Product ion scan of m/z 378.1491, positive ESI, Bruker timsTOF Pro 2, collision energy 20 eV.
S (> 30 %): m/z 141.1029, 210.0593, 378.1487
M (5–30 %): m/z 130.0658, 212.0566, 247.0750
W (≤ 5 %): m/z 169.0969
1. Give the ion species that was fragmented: [M+H]+
2. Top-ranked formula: C18H23N3O4S
3. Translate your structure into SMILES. CS(=O)(=O)N1Cc2ccccc2CC1C(=O)N1CCN2C(=O)CCC2C1
4. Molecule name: 2-(2-methanesulfonyl-1,2,3,4-tetrahydroisoquinoline-3-carbonyl)-octahydropyrrolo[1,2-a]pyrazin-6-one
